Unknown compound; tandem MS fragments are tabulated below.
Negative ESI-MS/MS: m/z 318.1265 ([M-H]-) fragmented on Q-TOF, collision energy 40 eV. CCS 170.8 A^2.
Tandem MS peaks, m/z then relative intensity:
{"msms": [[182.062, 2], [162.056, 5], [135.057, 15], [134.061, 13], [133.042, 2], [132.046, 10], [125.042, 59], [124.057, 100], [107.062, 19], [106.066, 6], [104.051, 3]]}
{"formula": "C16H18FN3O3", "groups": "amide; benzene ring; imidazole; aryl fluoride", "smiles": "Cc1ccc(F)c(OCC(=O)NC2(c3ncc[nH]3)CCOC2)c1"}
